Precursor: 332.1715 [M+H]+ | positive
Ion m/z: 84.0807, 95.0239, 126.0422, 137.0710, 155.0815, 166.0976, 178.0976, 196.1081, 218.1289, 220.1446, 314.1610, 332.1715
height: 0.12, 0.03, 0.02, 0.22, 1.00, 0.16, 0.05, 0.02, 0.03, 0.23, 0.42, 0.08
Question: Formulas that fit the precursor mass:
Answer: C16H21N5O3 (-0.7 ppm), C8H23ClFN9O2 (-1.5 ppm), C15H25NO7 (+3.4 ppm), C11H24F3N5OS (-3.5 ppm); 18 CHNOPSFCl formulas within 5 ppm
Question: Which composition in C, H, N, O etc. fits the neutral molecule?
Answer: C16H21N5O3
Question: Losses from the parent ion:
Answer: H2O (water) to 314.1610
Question: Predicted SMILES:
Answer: CCCc1cc(C(=O)N2CCC(n3cc(C(=O)O)cn3)CC2)n[nH]1
Question: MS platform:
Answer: Orbitrap ID-X
Question: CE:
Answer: stepped or merged NCE 20/30/60
